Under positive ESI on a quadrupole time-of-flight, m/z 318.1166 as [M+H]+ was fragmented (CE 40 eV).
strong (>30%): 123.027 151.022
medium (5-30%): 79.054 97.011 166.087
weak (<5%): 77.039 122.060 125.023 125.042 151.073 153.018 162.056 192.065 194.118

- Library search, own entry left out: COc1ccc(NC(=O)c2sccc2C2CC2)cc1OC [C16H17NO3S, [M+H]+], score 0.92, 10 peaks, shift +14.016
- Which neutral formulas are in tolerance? C14H20FNO4S (-1.2 ppm), C17H19NO3S (+2.4 ppm), C12H20ClN5OS (+5.1 ppm), C10H24NO6PS (+9.9 ppm); 50 CHNOPSFCl formulas within 10 ppm
- Composition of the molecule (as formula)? C17H19NO3S
- Are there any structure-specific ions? 77.039 = phenyl
- Degree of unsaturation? 9
- In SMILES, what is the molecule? COc1cc(C)c(NC(=O)c2sccc2C2CC2)cc1OC
